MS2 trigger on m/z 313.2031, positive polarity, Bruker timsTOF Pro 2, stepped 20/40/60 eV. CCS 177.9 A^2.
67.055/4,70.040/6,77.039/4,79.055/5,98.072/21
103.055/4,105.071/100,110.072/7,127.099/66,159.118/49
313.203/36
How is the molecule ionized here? [M+H]+
Mass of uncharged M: 312.1950
Possible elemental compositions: C18H24N4O (+2.6 ppm), C12H26F2N4O3 (-4.7 ppm), C17H28O5 (+6.9 ppm); 19 CHNOPSFCl formulas within 10 ppm
Neutral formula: C18H24N4O
Best-matching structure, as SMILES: CCn1cnnc1CNC(=O)C1(c2cccc(C)c2)CCCC1
